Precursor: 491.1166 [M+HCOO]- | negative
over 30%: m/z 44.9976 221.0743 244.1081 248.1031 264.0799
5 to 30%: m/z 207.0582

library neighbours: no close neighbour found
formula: C21H23ClN4O3S
precursor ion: C22H24ClN4O5S-
smiles: C(C)Cc1cnc2c(c1SCC(=O)NCc1ccccc1Cl)c(=O)n(C)c(=O)n2C
instrument: Orbitrap ID-X
collision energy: NCE 60
